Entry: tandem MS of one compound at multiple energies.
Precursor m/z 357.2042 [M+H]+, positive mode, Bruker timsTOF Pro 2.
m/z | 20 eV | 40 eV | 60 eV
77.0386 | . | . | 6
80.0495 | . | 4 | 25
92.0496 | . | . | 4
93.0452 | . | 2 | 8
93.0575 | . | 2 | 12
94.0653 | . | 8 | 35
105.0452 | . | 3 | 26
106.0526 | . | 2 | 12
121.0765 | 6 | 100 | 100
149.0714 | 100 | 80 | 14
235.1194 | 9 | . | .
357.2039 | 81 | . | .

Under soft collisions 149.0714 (C8H9N2O+) leads; under hard collisions 121.0765 (C7H9N2+) leads.
Q: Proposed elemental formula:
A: C18H24N6O2
Q: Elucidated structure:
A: CN(C)c1nc(O)cc(C2CCN(C(=O)c3cnn(C)c3C3CC3)C2)n1
